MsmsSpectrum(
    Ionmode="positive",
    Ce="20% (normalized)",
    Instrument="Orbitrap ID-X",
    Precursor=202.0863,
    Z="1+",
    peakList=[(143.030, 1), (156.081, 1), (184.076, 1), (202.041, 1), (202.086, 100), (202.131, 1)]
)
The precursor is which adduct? [M+H]+
Monoisotopic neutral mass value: 201.0790
Proposed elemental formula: C12H11NO2
Composition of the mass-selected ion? C12H12NO2+
